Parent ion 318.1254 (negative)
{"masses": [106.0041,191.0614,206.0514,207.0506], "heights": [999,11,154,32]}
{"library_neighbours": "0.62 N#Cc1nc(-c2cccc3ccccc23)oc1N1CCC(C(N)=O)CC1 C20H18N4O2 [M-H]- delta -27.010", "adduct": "[M-H]-", "formula": "C19H17N3O2", "fragments": "106.0041 C4N3O-", "rdbe": "13", "groups": "nitrile, benzene ring", "smiles": "N#Cc1nc(-c2cccc3ccccc23)oc1NCC1CCCO1", "instrument": "Bruker timsTOF Pro 2", "collision_energy": "60 eV", "ccs": "183.9"}
